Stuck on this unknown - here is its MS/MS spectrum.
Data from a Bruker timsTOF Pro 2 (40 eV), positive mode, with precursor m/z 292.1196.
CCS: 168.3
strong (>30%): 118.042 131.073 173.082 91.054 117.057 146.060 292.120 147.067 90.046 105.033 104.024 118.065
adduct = [M+H-NH3]+
formula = C16H16N6O
smiles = N#Cc1nccnc1N1CCN(c2ccc(C(N)=O)cc2)CC1
